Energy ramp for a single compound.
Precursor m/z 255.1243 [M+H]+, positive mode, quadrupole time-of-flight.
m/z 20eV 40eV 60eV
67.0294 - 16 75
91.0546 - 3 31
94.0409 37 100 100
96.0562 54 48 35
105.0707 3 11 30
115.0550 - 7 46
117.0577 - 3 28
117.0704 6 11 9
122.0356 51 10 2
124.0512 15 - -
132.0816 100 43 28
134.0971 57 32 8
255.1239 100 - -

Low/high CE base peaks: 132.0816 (C9H10N+) / 94.0409 (C4H4N3+).
Which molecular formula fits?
C14H14N4O
Structure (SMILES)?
Nc1nccnc1C(=O)N1CCc2ccccc2C1
